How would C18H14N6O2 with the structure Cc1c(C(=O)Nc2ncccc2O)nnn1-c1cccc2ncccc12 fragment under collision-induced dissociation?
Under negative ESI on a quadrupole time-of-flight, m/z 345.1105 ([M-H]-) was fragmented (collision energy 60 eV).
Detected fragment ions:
<moz>209.0794 209.0730 206.0720 181.0775 180.0754 180.0650 166.0528 143.0622 135.0196 128.0497 121.0409 119.0355 119.0256 109.0401 94.0294 91.0301</moz>
<relInt>3 17 4 100 3 4 3 44 89 3 6 10 42 6 22 5</relInt>
